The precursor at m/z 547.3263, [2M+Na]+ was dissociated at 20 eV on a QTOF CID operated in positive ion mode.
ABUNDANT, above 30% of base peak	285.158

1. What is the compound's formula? C15H22N2O2
2. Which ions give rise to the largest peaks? 285.158 C15H22N2NaO2+
